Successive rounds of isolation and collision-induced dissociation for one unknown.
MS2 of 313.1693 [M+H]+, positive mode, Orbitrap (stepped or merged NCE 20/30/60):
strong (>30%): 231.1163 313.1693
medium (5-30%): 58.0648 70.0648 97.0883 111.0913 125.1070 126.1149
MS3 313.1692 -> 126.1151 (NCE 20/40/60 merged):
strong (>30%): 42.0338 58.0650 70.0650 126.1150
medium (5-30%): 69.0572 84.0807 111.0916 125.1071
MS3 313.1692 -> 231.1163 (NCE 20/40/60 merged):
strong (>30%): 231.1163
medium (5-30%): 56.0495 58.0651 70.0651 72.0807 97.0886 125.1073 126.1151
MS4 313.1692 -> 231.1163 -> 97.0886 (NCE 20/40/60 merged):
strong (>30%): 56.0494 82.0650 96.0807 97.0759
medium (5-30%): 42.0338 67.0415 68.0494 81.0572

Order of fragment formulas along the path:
C14H25N4O2S+ -(C7H11N2O2S)-> C7H14N2+
C14H25N4O2S+ -(C4H6N2)-> C10H19N2O2S+ -(C4H8NO2S)-> C6H11N+
Question: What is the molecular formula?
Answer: C14H24N4O2S
Question: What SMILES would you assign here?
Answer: Cc1cnn(CCN2CCCN(S(=O)(=O)C3CC3)CC2)c1
